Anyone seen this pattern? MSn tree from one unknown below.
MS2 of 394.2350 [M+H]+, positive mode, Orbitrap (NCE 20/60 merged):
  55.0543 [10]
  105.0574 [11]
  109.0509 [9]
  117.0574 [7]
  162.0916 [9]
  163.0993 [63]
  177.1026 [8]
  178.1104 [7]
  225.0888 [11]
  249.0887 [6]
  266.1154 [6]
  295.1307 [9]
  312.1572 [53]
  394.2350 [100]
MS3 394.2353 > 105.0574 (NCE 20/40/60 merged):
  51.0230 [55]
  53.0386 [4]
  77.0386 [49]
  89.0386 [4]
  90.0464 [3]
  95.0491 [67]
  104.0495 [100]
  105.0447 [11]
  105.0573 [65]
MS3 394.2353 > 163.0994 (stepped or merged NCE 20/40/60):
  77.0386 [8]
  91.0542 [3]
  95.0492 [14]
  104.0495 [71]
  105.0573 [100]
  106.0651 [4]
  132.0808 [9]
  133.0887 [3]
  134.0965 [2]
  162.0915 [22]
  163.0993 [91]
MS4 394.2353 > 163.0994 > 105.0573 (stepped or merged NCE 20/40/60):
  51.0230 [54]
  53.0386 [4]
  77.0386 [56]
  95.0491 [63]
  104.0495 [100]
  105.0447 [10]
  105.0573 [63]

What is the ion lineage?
C21H28N7O+ -(C14H21N6O)-> C7H7N+
C21H28N7O+ -(C11H15N6)-> C10H13NO+ -(C3H6O)-> C7H7N+
FORMULA	C21H27N7O
CLASS	Oxazinanes / Morpholines
NAME	Reversine
SMILES	c1nc2nc(Nc3ccc(N4CCOCC4)cc3)nc(NC3CCCCC3)c2[nH]1
